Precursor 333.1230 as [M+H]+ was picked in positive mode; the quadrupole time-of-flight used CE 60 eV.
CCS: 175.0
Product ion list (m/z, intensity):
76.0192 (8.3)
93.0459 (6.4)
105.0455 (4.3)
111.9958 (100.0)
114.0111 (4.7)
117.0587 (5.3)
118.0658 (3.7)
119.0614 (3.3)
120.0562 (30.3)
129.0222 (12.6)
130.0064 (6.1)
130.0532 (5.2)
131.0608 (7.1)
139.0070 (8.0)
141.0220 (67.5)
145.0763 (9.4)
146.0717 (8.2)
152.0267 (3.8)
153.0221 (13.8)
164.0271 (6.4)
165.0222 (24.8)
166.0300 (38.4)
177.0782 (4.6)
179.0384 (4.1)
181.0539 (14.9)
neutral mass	332.1152
formula	C15H17ClN6O
smiles	N(C)C(=O)c1ccc(NC2CCN(c3ncccc3Cl)C2)nn1
name	6-{[1-(3-chloropyridin-2-yl)pyrrolidin-3-yl]amino}-N-methylpyridazine-3-carboxamide
